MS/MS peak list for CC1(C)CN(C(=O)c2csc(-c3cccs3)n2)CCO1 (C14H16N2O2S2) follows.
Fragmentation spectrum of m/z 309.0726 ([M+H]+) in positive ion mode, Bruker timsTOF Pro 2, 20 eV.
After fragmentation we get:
mz 98.097 intens 141 [C6H12N+];
mz 193.974 intens 221 [C8H4NOS2+];
mz 211.984 intens 29;
mz 237.016 intens 999 [C10H9N2OS2+];
mz 238.012 intens 172;
mz 291.063 intens 40 [C14H15N2OS2+];
mz 309.073 intens 535 [C14H17N2O2S2+]
